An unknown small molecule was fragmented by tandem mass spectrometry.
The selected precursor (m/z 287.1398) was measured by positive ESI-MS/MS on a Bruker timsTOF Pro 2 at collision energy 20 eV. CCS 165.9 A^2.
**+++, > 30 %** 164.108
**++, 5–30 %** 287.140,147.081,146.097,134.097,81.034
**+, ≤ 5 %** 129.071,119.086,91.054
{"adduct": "[M+H]+", "neutral_mass": "286.1317", "formula": "C16H18N2O3", "groups": "urea, benzene ring, furan", "smiles": "O=C(NCc1ccco1)NC1CCOC1c1ccccc1"}
